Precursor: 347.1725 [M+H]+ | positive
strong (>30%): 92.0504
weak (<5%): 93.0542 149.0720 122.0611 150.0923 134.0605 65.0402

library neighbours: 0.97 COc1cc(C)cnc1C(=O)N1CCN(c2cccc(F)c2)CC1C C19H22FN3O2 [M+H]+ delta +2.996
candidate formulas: C17H22N4O4 (+3.2 ppm), C17H22F4N2O (-4.6 ppm), C17H23ClN6 (-5.9 ppm); 54 CHNOPSFCl formulas within 10 ppm
formula: C17H22N4O4
precursor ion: C17H23N4O4+
fragments: 92.0504 C6H6N+
groups: amide; methoxy; pyridine; pyrazole
smiles: CCn1cc(OC2COCC2NC(=O)c2ncc(C)cc2OC)cn1
instrument: Bruker timsTOF Pro 2
collision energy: 60 eV
ccs: 182.1
